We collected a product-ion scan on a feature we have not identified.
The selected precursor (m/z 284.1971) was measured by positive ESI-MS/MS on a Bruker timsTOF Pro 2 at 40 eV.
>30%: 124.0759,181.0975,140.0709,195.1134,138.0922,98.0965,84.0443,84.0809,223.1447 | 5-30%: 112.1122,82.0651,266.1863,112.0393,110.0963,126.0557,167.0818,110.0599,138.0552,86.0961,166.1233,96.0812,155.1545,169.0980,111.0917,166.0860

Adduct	[M+H]+
Neutral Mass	283.1896
Precursor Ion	C14H26N3O3+
Fragments	195.1134 C10H15N2O2+; 181.0975 C9H13N2O2+; 140.0709 C7H10NO2+; 138.0922 C8H12NO+; 124.0759 C7H10NO+
Formula	C14H25N3O3
Rdbe	4
Groups	amide, lactam, alcohol, tertiary amine
Smiles	C1C(=O)NCC1C(=O)N1CCCN(CC(C)(C)O)CC1
Name	4-[4-(2-hydroxy-2-methylpropyl)-1,4-diazepane-1-carbonyl]pyrrolidin-2-one
